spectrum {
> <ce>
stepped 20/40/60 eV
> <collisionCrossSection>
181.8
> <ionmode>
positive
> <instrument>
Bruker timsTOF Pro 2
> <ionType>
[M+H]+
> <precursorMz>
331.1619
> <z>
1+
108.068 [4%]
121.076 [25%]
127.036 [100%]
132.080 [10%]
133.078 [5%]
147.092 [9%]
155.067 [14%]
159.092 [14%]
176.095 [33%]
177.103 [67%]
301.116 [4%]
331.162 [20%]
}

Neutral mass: 330.1544
Determine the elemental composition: C19H20F2N2O
How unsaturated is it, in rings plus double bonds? 10
Identify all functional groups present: lactam, aniline nitrogen, benzene ring, aryl fluoride
SMILES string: CCC(Nc1ccc2c(c1)CCCC(=O)N2)c1cc(F)ccc1F
